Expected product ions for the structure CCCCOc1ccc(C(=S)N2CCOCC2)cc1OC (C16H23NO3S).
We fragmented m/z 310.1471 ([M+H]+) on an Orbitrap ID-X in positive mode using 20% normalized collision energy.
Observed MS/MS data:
- +++ >30%: 223.0787 [C12H15O2S+], 310.1473 [C16H24NO3S+]
- ++ 5-30%: 130.0319 [C5H8NOS+], 167.0161 [C8H7O2S+]
